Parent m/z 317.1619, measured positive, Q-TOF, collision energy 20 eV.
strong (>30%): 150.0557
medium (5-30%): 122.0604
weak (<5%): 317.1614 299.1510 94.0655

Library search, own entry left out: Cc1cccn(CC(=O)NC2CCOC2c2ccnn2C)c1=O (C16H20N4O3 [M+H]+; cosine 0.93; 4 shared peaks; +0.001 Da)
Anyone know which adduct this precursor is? [M+H]+
Neutral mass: 316.1535
Which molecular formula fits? C16H20N4O3
Annotated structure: Cc1ccn(CC(=O)NC2CCOC2c2ccnn2C)c(=O)c1
